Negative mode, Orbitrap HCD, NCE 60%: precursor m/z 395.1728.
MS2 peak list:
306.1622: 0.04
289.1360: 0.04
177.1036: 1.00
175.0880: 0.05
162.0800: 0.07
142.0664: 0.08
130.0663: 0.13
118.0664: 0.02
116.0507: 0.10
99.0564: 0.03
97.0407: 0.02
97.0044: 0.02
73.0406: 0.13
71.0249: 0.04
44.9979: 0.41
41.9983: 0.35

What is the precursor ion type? [M+HCOO]-. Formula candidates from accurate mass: C20H22N4O2 (+0.9 ppm), C17H26ClF3N2 (+2.7 ppm), C19H26O6 (+4.7 ppm); 25 CHNOPSFCl formulas within 5 ppm. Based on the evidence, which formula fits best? C20H22N4O2. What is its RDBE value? 12. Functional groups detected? amide, urea, benzene ring, indole. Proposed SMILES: c1(CC(NC(N)=O)C(=O)NC(C)c2ccccc2)c[nH]c2ccccc12.
